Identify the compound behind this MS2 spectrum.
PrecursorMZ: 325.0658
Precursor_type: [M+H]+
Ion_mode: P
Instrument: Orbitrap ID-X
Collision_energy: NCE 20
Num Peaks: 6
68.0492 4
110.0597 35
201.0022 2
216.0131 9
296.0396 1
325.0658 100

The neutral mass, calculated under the [M+H]+ assumption, is 325.0658 - 1.0073 = 324.0585 Da.
Elemental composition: C13H17BrN4O, -0.2 ppm, RDBE 7.
Annotated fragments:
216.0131 C7H11BrN3+, loss of C6H7NO
110.0597 C6H8NO+, loss of C7H10BrN3
68.0492 C4H6N+, loss of C9H12BrN3O
Q: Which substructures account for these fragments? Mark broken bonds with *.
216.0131 *N1CC(Cn2cc(Br)cn2)C1
110.0597 *Cc1c(C)noc1C
These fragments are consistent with 4-({3-[(4-bromo-1H-pyrazol-1-yl)methyl]azetidin-1-yl}methyl)-3,5-dimethyl-1,2-oxazole, C13H17BrN4O (Cc1noc(C)c1CN1CC(Cn2cc(Br)cn2)C1).
